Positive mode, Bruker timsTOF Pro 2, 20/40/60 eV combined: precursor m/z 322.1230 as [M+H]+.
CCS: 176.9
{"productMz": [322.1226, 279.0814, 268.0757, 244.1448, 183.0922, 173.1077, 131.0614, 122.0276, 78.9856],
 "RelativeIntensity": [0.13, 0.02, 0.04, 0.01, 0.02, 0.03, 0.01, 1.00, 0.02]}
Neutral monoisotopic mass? 321.1147. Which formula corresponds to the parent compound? C15H19N3O3S. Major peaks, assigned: 268.0757 C11H14N3O3S+; 173.1077 C11H13N2+; 122.0276 C3H8NO2S+. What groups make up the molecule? amide, nitrile, sulfonamide, benzene ring. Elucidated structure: CN(CC(=O)N(c1cccc(C#N)c1)C1CCC1)S(C)(=O)=O.
